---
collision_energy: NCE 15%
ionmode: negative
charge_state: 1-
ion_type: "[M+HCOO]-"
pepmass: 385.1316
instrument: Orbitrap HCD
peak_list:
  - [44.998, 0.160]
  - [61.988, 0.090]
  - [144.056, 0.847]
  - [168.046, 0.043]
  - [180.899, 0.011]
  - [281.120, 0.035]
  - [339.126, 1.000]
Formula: C18H17FN4O2
Fragments: 339.126 C18H16FN4O2-, 144.056 C8H6N3-
Smiles: O=C(COc1ccc(F)cc1)NCCn1cc(-c2ccncc2)cn1
